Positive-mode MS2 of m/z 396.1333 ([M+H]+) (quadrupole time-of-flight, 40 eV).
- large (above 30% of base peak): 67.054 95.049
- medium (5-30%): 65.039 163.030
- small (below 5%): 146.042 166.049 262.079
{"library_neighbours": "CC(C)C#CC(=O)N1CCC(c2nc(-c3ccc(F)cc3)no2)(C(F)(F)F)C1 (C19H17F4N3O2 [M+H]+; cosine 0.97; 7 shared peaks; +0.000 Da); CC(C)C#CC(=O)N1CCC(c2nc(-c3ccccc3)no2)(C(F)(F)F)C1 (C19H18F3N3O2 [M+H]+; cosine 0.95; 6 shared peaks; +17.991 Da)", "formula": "C19H17F4N3O2", "fragments": "163.030 C8H4FN2O+, 146.042 C6H6F2NO+, 95.049 C6H7O+, 67.054 C5H7+, 65.039 C5H5+", "smiles": "C(#CC(=O)N1CCC(c2nc(-c3cccc(F)c3)no2)(C(F)(F)F)C1)C(C)C"}
